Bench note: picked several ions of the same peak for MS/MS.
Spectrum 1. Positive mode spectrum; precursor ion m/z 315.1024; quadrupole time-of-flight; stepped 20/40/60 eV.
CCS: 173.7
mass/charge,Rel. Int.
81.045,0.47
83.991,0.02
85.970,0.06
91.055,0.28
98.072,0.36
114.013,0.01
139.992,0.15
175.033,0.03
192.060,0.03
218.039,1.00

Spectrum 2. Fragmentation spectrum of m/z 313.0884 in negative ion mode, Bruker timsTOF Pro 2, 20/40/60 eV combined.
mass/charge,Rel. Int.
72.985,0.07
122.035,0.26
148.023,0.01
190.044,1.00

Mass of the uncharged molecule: 314.0951 from 315.1024 as [M+H]+, 314.0957 from 313.0884 as [M-H]-.
Q: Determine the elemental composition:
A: C14H14N6OS
Q: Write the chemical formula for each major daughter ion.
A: from the [M-H]- precursor, 190.044 C9H8N3S-; 122.035 C5H4N3O-
Q: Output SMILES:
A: O=C(NCc1cc[nH]n1)Nc1nnc(Cc2ccccc2)s1
